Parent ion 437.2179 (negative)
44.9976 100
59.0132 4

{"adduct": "[M+HCOO]-", "candidate_formulas": "C22H32O6 (-0.5 ppm), C16H33FN6S2 (+1.2 ppm), C17H32F4O5 (+2.8 ppm), C11H25F5N10 (+3.4 ppm), C19H33FO7 (-3.4 ppm); 26 CHNOPSFCl formulas within 5 ppm", "formula": "C22H32O6", "fragments": "59.0132 C2H3O2-, 44.9976 CHO2-", "class": "Lipids and lipid-like molecules > Prenol lipids", "np_class": "Terpenoids; Diterpenoids; Colensane and Clerodane diterpenoids", "smiles": "C1(=O)C=C(CCC2(C)C(C)CCC3(COC(C)=O)C(CO)=CC(O)CC32)CO1", "name": "Blinin", "main_genus": "Eschenbachia", "instrument": "Orbitrap ID-X", "collision_energy": "NCE 30%"}
